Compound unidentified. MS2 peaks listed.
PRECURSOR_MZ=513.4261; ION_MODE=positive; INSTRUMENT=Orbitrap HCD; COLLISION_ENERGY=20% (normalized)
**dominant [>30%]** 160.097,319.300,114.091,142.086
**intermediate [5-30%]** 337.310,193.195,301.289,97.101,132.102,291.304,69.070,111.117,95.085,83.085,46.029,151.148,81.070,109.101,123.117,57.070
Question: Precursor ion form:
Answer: [M+NH4]+
Question: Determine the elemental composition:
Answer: C29H53NO5
Question: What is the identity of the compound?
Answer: orlistat
Question: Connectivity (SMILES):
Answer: CCCCCCCCCCCC(CC1OC(=O)C1CCCCCC)OC(=O)C(CC(C)C)NC=O
